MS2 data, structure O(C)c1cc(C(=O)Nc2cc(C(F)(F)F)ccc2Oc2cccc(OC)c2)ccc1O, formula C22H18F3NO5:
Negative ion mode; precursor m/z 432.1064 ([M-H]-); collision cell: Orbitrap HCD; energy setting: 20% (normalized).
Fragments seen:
over 30% at m/z 432.1049 [C22H17F3NO5-].
5 to 30% at m/z 262.0675 282.0736 123.0447 [C7H7O2-] 308.0529 412.0990 [C22H16F2NO5-] 417.0814 [C21H14F3NO5-].
up to 5% at m/z 293.0295.
